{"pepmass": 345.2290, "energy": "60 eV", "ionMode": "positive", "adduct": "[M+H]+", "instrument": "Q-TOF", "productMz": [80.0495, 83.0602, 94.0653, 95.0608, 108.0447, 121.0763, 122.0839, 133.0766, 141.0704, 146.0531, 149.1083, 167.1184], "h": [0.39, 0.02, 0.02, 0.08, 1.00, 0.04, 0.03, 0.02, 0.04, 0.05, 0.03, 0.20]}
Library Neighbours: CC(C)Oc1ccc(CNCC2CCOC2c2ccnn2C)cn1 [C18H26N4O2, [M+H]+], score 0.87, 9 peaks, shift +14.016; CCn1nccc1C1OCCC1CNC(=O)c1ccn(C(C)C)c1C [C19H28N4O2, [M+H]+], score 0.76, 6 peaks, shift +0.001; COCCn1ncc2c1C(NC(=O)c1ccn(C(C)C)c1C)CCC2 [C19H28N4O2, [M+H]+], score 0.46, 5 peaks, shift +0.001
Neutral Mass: 344.2212
Formula: C19H28N4O2
Smiles: CC(C)Oc1ccc(CNCC2CCCOC2c2ccnn2C)cn1
